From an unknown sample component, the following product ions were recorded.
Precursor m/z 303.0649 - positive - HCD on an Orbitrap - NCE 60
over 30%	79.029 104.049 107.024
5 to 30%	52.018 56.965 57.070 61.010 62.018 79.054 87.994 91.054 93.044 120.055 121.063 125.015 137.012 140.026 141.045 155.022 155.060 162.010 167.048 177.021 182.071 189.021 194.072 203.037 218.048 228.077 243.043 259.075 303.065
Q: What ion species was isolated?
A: [M+H]+
Q: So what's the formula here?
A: C14H11ClN4O2
Q: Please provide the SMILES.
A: n1c(Cl)c(-c2ccccc2)nc2c1c(=O)n(C)c(=O)n2C
